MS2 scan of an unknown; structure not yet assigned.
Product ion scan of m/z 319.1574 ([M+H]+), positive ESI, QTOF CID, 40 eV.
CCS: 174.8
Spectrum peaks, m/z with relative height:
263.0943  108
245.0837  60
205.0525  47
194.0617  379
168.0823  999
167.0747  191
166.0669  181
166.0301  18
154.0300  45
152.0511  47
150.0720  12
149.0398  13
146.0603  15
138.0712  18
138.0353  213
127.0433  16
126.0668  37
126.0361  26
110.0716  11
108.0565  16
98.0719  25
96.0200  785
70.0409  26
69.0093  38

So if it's [M+H]+, the molecule itself is 319.1574 - 1.0073 = 318.1501 Da.
Neutral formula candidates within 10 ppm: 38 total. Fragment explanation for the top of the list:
C15H26O5S +0.1 ppm, 98%
C16H19FN4O2 +2.9 ppm, 100%
C16H28ClO2P -4.5 ppm, 98%
C19H18N4O +6.5 ppm, 98%
C9H16F2N10O +7.7 ppm, 99%
best_formula=C16H19FN4O2 ppm_error=+2.9 rdbe=9
Top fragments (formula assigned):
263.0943 C12H12FN4O2+, loss of butene (C4H8)
245.0837 C12H10FN4O+, loss of C4H10O
194.0617 C10H9FNO2+, loss of C6H11N3
168.0823 C9H11FNO+, loss of C7H9N3O
166.0669 C9H9FNO+, loss of C7H11N3O
152.0511 C8H7FNO+, loss of C8H13N3O
138.0353 C7H5FNO+, loss of C9H15N3O
Structural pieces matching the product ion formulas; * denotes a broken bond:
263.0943 *n1cnc(C(=O)N2CC(C)Oc3c(F)cccc32)n1
194.0617 *C(=O)N1CC(C)Oc2c(F)cccc21
168.0823 *N1CC(C)Oc2c(F)cccc21
166.0669 *N1CC(C)Oc2c(F)cccc21
The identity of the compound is CC(C)(C)n1cnc(C(=O)N2CC(C)Oc3c(F)cccc32)n1, formula C16H19FN4O2.
